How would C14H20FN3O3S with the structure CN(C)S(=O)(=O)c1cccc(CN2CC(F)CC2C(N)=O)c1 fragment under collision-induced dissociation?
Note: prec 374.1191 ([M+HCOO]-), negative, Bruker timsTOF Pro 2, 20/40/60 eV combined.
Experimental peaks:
n	m/z	Relative	assignment
1	96.045	57	C5H6NO-
2	108.012	28	C2H6NO2S-
3	141.058	45
4	221.053	51
5	222.060	41	C11H12NO2S-
6	225.070	98	C10H13N2O2S-
7	249.071	129
8	265.102	139	C13H17N2O2S-
9	308.108	656	C14H18N3O3S-
10	328.115	999	C14H19FN3O3S-
